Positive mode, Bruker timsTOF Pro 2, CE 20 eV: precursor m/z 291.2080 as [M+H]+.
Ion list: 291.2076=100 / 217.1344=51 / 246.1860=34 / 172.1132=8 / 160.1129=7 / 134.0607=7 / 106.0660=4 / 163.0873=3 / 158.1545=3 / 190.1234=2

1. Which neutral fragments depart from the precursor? CH3NO (formamide (or NH3 + CO)) to 246.1860
2. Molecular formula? C17H26N2O2
3. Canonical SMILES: CC(C)COC1CCN(C(C(N)=O)c2ccccc2)CC1
